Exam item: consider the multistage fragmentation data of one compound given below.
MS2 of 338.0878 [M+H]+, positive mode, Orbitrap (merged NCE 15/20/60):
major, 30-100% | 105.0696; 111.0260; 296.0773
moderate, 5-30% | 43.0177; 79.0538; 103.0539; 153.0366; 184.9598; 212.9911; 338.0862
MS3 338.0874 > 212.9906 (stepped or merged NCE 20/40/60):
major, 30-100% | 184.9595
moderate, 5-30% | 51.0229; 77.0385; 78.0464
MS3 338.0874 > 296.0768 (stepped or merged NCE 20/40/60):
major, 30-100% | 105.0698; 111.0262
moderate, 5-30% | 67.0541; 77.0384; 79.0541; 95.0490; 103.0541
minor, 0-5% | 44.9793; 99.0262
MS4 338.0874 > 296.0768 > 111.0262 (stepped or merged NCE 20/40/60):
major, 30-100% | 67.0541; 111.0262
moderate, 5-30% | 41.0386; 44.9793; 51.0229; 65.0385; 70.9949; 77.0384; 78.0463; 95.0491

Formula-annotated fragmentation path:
C16H20NO3S2+ -(C8H13O)-> C8H7NO2S2+
C16H20NO3S2+ -(C2H2O)-> C14H18NO2S2+ -(C8H11NO2S)-> C6H7S+
formula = C16H19NO3S2
smiles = CC(=O)c1ccc(CCNS(=O)(=O)CCc2ccccc2)s1
